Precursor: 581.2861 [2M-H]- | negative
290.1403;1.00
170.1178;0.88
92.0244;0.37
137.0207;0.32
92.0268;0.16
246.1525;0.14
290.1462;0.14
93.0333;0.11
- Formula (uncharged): C16H21NO4
- Precursor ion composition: C32H41N2O8-
- Ring/double-bond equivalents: 7
- Please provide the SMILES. CC1CCCCC1NC(=O)COC(=O)c1ccc(O)cc1
- Assigned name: [(2-methylcyclohexyl)carbamoyl]methyl 4-hydroxybenzoate
- Which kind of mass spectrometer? Bruker timsTOF Pro 2
- Which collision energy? 60 eV
- Collision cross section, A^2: 252.3
